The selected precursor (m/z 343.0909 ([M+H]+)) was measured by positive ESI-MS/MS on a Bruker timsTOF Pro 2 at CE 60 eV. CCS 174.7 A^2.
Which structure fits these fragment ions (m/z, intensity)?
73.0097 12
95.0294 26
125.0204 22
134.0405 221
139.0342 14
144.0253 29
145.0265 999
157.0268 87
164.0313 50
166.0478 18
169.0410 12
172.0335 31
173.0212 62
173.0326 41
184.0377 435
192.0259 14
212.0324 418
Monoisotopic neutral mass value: 342.0827
Q: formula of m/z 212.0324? C10H5F3NO+
What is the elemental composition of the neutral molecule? C15H13F3N2O4
How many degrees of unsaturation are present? 9
Chemical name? 1-carbamoylethyl 5-methyl-3-[4-(trifluoromethyl)phenyl]-1,2-oxazole-4-carboxylate
Annotation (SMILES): Cc1onc(-c2ccc(C(F)(F)F)cc2)c1C(=O)OC(C)C(N)=O
